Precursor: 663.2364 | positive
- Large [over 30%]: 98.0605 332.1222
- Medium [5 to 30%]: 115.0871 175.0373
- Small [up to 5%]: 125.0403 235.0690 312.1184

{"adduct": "[2M+H]+", "formula": "C14H16F3N3O3", "precursor_ion": "C28H33F6N6O6+", "fragments": "115.0871 C5H11N2O+; 98.0605 C5H8NO+", "groups": "lactam, urea, benzene ring, aryl fluoride", "smiles": "CN1CC(NC(=O)NCc2ccc(OC(F)F)c(F)c2)CC1=O", "instrument": "Bruker timsTOF Pro 2", "collision_energy": "20/40/60 eV combined", "ccs": "226.7"}
